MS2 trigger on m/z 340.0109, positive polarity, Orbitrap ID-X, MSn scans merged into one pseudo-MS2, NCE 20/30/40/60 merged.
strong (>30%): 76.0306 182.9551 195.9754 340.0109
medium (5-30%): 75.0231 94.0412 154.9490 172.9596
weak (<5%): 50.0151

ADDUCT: [M+H]+
NEUTRAL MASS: 339.0041
FORMULA: C13H14BrN3OS
FRAGMENTS: 195.9754 C8H7BrN+; 154.9490 C6H4Br+; 76.0306 C6H4+; 75.0231 C6H3+; 50.0151 C4H2+
SMILES: CCC1SC(NN=C(C)c2ccc(Br)cc2)=NC1=O
